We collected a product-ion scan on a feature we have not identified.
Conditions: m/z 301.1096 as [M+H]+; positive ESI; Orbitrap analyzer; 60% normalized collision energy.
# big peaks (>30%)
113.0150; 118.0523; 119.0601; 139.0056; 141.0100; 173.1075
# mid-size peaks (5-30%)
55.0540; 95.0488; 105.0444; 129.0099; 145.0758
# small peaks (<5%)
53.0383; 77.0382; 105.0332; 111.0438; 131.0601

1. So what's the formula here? C17H17ClN2O
2. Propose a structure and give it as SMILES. Clc1ccc(OCCCCn2cnc3ccccc32)cc1
